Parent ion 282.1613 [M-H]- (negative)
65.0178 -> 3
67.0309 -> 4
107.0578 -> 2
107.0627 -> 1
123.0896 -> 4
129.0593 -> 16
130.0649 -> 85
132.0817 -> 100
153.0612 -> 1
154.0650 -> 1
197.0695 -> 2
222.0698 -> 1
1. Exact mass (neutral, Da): 283.1685
2. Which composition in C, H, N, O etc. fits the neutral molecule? C17H21N3O
3. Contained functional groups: amide; benzene ring; pyrazole
4. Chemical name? N-(2,3-dihydro-1H-inden-5-yl)-1-(2-methylpropyl)-1H-pyrazole-4-carboxamide
5. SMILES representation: CC(C)Cn1cc(C(=O)Nc2ccc3c(c2)CCC3)cn1
6. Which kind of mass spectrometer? Bruker timsTOF Pro 2
7. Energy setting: 60 eV
8. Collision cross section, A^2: 182.6
